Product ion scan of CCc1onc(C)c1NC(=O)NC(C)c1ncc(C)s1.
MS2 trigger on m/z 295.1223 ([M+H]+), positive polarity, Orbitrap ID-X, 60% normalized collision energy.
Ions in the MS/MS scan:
44.9792:10 73.0103:65 126.0369:100
